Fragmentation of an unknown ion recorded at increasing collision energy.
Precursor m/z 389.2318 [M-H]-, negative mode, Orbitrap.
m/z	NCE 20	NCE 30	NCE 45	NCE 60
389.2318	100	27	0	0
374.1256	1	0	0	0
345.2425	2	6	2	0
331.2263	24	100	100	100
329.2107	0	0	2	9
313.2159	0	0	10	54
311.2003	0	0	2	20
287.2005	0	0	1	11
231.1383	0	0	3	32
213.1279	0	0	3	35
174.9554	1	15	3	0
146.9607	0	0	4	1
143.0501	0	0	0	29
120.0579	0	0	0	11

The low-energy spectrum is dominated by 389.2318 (C23H33O5-), the high-energy spectrum by 331.2263 (C21H31O3-).
Question: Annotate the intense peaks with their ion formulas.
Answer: 331.2263 C21H31O3-; 313.2159 C21H29O2-; 311.2003 C21H27O2-; 287.2005 C19H27O2-; 231.1383 C15H19O2-; 213.1279 C15H17O-; 143.0501 C10H7O-; 120.0579 C8H8O-
Question: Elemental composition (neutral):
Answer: C23H34O5
Question: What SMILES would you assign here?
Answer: CCCCCC(O)CCC1C(O)CC2Cc3c(cccc3OCC(=O)O)CC21
Question: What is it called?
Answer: Treprostinil
